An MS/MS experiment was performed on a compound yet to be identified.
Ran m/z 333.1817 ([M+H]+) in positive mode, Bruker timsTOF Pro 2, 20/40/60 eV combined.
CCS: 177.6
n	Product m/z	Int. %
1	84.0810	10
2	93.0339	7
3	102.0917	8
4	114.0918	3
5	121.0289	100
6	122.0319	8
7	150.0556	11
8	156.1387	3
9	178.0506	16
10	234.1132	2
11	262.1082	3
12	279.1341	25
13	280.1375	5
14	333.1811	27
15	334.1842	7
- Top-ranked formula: C18H24N2O4
- Annotation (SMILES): NC(=O)COc1ccccc1C(=O)N1CCCC(OCC2CC2)C1
